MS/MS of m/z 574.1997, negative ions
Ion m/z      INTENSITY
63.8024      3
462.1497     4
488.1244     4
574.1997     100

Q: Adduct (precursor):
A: [M-H]-
Q: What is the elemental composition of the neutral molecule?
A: C31H33N3O6S
Q: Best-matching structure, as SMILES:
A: C1CCC(OC(=O)Nc2ccc3c(c2)c(Cc2ccc(C(=O)NS(=O)(=O)c4ccccc4C)cc2OC)cn3C)C1
Q: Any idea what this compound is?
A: zafirlukast
Q: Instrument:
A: Orbitrap ID-X
Q: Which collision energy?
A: NCE 20
